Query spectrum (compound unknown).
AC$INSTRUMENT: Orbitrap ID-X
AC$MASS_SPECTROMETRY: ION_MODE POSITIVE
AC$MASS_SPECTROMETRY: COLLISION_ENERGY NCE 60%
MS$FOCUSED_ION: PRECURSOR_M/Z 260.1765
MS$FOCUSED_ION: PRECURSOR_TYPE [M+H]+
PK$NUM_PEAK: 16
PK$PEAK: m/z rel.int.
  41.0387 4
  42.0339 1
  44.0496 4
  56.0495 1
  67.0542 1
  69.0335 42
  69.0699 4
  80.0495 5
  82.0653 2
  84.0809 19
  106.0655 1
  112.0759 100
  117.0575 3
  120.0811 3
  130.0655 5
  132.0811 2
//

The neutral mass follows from [M+H]+ as 260.1765 - 1.0073 = 259.1692 Da.
4 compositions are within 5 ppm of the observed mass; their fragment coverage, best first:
C15H21N3O +2.9 ppm, 100%
C12H22FN3O2 -1.5 ppm, 93%
C13H26NO2P -3.4 ppm, 93%
C14H26ClNO -4.1 ppm, 90%
The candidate C15H21N3O wins on explained fragment intensity; error +2.9 ppm, RDBE 7.
Candidate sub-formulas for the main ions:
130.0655 C9H8N+, loss of C6H14N2O
112.0759 C6H10NO+, loss of C9H12N2
84.0809 C5H10N+, loss of C10H12N2O
80.0495 C5H6N+, loss of C10H16N2O
69.0699 C5H9+, loss of C10H13N3O
69.0335 C4H5O+, loss of C11H17N3
44.0496 C2H6N+, loss of C13H16N2O
Record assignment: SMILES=c1ccncc1C1CCCN1CCN1CCCC1=O; formula=C15H21N3O
